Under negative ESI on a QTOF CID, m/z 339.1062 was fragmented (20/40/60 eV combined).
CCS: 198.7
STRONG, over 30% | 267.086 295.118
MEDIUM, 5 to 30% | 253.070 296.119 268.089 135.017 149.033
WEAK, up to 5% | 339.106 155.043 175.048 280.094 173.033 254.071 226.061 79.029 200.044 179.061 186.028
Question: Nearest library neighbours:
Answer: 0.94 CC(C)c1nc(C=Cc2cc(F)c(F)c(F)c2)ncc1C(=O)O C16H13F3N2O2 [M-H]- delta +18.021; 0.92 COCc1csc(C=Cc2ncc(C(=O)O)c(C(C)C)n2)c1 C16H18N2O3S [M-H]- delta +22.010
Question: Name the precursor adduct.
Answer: [M-H]-
Question: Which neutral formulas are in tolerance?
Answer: C12H24N2O5S2 (+2.4 ppm), C15H15F3N4O2 (-3.6 ppm), C18H19F3OS (+7.7 ppm), C12H21FN2O6S (+8.9 ppm); 76 CHNOPSFCl formulas within 10 ppm
Question: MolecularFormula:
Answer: C15H15F3N4O2
Question: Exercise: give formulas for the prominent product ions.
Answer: 295.118 C14H14F3N4-; 267.086 C12H10F3N4-; 253.070 C11H8F3N4-; 149.033 C5H4F3N2-; 135.017 C4H2F3N2-
Question: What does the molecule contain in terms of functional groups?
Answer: carboxylic acid, pyrazole, pyrimidine, trifluoromethyl
Question: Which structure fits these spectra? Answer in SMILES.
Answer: CC(C)c1nc(C=Cc2cc(C(F)(F)F)nn2C)ncc1C(=O)O
